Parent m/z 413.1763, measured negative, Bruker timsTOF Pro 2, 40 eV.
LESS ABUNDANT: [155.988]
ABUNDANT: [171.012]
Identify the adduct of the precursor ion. [M+HCOO]-. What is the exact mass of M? 368.1770. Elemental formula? C18H28N2O4S. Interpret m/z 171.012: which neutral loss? C12H22N2O3. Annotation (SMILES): CC1CCCN(C(=O)CCCOc2ccc(S(C)(=O)=O)cc2)C1CN.
